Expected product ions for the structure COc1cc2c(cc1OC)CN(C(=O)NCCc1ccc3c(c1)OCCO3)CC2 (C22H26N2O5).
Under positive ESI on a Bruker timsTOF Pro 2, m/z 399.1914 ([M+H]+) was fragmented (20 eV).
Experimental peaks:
# above 30% of base peak
220.0976; 399.1921; 194.1184
# 5-30%
163.0766
# below 5%
165.0913; 206.0814
Collision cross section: 195.4
